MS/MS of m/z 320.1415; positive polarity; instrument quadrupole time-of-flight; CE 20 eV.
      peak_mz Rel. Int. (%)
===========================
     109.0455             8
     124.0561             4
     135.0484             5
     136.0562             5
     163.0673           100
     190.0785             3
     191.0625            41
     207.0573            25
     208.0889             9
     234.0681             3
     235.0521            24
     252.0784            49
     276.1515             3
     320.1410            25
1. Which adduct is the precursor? [M+H]+
2. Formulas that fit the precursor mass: C17H22NO3P (+1.5 ppm), C14H23FNO4P (-2.0 ppm), C16H18FN3O3 (+3.1 ppm), C14H15F2N7 (-4.6 ppm), C9H15F2N9O2 (+8.0 ppm); 44 CHNOPSFCl formulas within 10 ppm
3. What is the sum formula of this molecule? C16H18FN3O3
4. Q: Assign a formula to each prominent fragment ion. 252.0784 C11H11FN3O3+; 235.0521 C11H8FN2O3+; 207.0573 C10H8FN2O2+; 191.0625 C10H8FN2O+; 163.0673 C9H8FN2+
5. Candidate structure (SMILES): O=C(Cn1c(Cc2ccc(F)cc2)noc1=O)NC1CCCC1
6. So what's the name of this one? N-cyclopentyl-2-{3-[(4-fluorophenyl)methyl]-5-oxo-4,5-dihydro-1,2,4-oxadiazol-4-yl}acetamide
